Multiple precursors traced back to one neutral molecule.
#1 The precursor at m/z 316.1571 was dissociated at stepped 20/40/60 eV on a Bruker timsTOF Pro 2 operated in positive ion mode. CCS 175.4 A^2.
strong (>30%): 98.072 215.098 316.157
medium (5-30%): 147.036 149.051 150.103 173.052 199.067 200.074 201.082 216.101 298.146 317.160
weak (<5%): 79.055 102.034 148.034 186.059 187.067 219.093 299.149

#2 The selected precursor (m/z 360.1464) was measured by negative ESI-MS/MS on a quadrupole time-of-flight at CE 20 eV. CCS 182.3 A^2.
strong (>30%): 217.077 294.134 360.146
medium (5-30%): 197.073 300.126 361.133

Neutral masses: 315.1498 from 316.1571 as [M+H]+; 315.1482 from 360.1464 as [M+HCOO]-.
formula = C16H18FN5O
fragments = from the [M+H]+ precursor, 298.146 C16H17FN5+; 215.098 C13H12FN2+; 199.067 C12H8FN2+; 149.051 C8H6FN2+; 98.072 C4H8N3+
smiles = Cn1cnnc1CC1(O)CCCN(c2ccc(C#N)cc2F)C1
name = 3-fluoro-4-{3-hydroxy-3-[(4-methyl-4H-1,2,4-triazol-3-yl)methyl]piperidin-1-yl}benzonitrile
